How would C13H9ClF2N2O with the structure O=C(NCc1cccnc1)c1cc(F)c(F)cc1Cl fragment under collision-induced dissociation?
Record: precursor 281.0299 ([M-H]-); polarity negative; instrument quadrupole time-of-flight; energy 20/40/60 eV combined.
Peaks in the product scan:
Tall, 30-100%: 146.9820. Medium, 5-30%: 105.0458,133.0393.
Collision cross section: 157.9
